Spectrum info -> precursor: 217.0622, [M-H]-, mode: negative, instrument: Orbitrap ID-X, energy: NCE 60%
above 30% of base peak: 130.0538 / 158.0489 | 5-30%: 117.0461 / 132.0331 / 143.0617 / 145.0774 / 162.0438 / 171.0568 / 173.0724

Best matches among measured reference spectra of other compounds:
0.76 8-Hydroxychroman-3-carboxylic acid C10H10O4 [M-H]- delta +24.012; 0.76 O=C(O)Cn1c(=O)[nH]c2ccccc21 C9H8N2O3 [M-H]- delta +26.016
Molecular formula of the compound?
C11H10N2O3
What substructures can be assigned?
carboxylic acid; benzene ring
Proposed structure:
O=C(O)CCc1nc2ccccc2[nH]c1=O
